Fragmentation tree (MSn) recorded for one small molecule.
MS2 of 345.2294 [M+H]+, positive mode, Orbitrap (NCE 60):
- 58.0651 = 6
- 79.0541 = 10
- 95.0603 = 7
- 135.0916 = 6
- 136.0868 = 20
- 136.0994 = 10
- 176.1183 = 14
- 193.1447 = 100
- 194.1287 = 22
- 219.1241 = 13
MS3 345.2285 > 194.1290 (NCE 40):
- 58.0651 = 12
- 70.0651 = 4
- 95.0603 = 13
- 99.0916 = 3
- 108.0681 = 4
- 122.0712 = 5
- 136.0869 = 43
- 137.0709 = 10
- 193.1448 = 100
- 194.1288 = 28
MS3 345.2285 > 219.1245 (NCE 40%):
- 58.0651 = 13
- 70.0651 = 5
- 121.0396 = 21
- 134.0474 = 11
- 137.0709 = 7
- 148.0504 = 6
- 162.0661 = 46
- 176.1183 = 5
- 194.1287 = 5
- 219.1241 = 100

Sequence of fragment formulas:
C19H29N4O2+ -(C8H14O)-> C11H15N4O+
formula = C19H28N4O2
smiles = CN1CCN(c2ccnc(NC(=O)C3CC3C3CCOCC3)c2)CC1
